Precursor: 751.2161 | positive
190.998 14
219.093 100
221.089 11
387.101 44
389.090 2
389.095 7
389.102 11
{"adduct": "[2M+Na]+", "formula": "C17H21ClN4OS", "fragments": "219.093 C10H16N2NaS+; 190.998 C7H5ClN2NaO+", "groups": "urea, pyridine, piperidine, thiazole, aryl chloride", "smiles": "s1cc(CC)nc1C1CCCN(C(=O)NCc2ccc(Cl)cn2)C1", "name": "N-[(5-chloropyridin-2-yl)methyl]-3-(4-ethyl-1,3-thiazol-2-yl)piperidine-1-carboxamide", "instrument": "Bruker timsTOF Pro 2", "collision_energy": "60 eV", "ccs": "265.4"}
